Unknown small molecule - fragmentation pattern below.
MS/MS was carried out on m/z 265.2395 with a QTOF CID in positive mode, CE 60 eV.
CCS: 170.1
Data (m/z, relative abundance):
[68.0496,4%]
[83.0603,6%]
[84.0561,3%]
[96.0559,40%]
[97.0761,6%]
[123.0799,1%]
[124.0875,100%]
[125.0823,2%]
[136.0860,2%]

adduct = [M+H]+
neutral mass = 264.2314
precursor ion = C15H29N4+
fragments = 124.0875 C6H10N3+; 96.0559 C4H6N3+
formula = C15H28N4
rdbe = 4
groups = secondary amine
smiles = CC(C)C(CNCCc1nnc2n1CCC2)C(C)C
name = [3-methyl-2-(propan-2-yl)butyl](2-{5H,6H,7H-pyrrolo[2,1-c][1,2,4]triazol-3-yl}ethyl)amine
